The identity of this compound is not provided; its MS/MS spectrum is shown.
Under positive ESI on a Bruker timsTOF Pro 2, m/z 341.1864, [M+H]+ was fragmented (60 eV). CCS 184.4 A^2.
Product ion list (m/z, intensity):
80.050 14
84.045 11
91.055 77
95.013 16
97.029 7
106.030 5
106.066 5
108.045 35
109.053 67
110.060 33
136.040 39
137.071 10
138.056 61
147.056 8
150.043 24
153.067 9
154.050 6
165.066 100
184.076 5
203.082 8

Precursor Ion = C20H25N2O3+
Formula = C20H24N2O3
Groups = amide, alcohol, benzene ring, pyridine
Smiles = Cn1cc(C(=O)N(Cc2ccccc2)CC2(O)CCCC2)ccc1=O
Name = N-benzyl-N-[(1-hydroxycyclopentyl)methyl]-1-methyl-6-oxo-1,6-dihydropyridine-3-carboxamide
